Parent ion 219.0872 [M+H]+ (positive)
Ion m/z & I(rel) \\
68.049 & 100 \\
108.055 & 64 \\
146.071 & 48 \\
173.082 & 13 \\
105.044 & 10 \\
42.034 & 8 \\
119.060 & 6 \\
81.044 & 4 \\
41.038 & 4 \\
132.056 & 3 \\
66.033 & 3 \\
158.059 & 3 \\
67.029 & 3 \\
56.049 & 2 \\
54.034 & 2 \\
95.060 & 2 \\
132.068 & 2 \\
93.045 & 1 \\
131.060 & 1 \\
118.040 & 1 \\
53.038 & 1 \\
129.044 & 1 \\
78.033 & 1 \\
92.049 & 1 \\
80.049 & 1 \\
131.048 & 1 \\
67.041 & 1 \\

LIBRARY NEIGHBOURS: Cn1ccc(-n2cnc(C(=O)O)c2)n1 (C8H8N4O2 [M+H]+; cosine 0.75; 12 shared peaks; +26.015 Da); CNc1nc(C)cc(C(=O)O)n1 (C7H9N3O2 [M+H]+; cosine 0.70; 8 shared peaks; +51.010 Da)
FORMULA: C10H10N4O2
PRECURSOR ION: C10H11N4O2+
FRAGMENTS: 173.082 C9H9N4+; 158.059 C8H6N4+; 105.044 C6H5N2+; 81.044 C4H5N2+; 66.033 C4H4N+
GROUPS: carboxylic acid; pyrazole; pyrimidine
SMILES: Cc1cnc(-c2ccn(C)n2)nc1C(=O)O
INSTRUMENT: Orbitrap ID-X
COLLISION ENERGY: 60% (normalized)
